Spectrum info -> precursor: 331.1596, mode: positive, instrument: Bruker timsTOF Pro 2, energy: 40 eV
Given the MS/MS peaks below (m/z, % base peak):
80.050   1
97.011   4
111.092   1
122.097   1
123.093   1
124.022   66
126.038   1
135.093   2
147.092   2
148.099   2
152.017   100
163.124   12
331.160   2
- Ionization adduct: [M+H]+
- Which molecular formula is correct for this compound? C17H22N4OS
- Putative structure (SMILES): Cc1nn(C)c(C)c1C1CCCN1C(=O)c1cnc(C2CC2)s1
